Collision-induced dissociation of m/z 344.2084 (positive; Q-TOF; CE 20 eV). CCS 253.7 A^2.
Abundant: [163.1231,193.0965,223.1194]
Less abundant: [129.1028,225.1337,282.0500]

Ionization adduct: [M+H]+
Neutral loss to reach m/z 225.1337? C8H9N
Chemical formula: C18H25N5O2
RDB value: 9
functional_groups: aniline nitrogen, urea, benzene ring
Which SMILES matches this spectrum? Cc1noc(C(NC(=O)N2CCN(C)c3ccccc3C2)C(C)C)n1
